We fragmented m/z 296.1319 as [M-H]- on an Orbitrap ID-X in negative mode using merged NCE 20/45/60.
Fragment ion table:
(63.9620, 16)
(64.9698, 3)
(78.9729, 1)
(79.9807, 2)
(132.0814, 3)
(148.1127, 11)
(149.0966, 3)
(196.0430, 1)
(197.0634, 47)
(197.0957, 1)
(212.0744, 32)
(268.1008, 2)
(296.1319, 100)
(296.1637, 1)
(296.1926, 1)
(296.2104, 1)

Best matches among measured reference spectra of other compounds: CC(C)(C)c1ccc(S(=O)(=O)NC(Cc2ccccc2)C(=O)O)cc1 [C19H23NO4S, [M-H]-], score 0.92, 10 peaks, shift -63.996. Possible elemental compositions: C9H24N5O2PS (+1.2 ppm), C13H25F2NS2 (-1.6 ppm), C15H23NO3S (-2.3 ppm), C8H20FN7O2S (+2.9 ppm); 9 CHNOPSFCl formulas within 5 ppm. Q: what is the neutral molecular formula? C15H23NO3S. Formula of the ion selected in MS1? C15H22NO3S-. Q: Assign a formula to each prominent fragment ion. 212.0744 C10H14NO2S-, 197.0634 C10H13O2S-, 64.9698 HO2S-, 63.9620 O2S-. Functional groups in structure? alcohol; sulfonamide; benzene ring. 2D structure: c1cc(S(=O)(=O)NCC2(O)CCC2)ccc1C(C)(C)C.
